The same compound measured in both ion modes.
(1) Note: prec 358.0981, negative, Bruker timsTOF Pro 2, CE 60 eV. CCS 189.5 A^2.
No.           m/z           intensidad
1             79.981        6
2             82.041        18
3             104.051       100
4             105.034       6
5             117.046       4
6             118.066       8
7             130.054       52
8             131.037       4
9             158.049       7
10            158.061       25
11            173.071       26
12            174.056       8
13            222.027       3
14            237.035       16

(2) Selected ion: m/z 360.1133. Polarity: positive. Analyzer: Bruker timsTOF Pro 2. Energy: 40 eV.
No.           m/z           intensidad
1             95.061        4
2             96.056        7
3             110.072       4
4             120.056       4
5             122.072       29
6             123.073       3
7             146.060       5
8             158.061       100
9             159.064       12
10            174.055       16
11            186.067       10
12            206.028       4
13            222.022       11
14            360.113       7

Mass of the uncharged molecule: 359.1054 from 358.0981 as [M-H]-; 359.1060 from 360.1133 as [M+H]+.
{"formula": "C16H17N5O3S", "fragments": "from the [M-H]- precursor, 237.035 C10H9N2O3S-; 158.061 C10H8NO-; 118.066 C8H8N-; 82.041 C3H4N3-; 79.981 H2NO2S-", "name": "4-(2-methyl-1,3-oxazol-4-yl)-N-{5H,6H,7H,8H-[1,2,4]triazolo[1,5-a]pyridin-6-yl}benzene-1-sulfonamide", "smiles": "Cc1nc(-c2ccc(S(=O)(=O)NC3CCc4ncnn4C3)cc2)co1"}
